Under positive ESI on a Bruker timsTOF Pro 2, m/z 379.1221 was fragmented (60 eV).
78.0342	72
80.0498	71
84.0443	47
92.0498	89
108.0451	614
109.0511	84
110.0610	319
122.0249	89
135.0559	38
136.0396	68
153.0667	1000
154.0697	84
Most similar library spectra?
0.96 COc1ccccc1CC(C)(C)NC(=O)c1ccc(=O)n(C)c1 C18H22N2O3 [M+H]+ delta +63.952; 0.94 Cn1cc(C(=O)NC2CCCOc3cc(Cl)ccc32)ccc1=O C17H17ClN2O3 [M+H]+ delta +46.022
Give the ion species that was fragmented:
[M+H]+
What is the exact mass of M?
378.1146
Possible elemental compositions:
C19H20ClFN2O3 (+0.5 ppm), C25H15FN2O (-5.3 ppm), C12H27O9PS (+9.2 ppm); 142 CHNOPSFCl formulas within 10 ppm
Write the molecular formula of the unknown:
C19H20ClFN2O3
Peak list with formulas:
136.0396 C7H6NO2+; 92.0498 C6H6N+; 80.0498 C5H6N+; 78.0342 C5H4N+
Annotation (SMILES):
Cn1cc(C(=O)NC2(Cc3ccc(F)cc3Cl)CCOCC2)ccc1=O
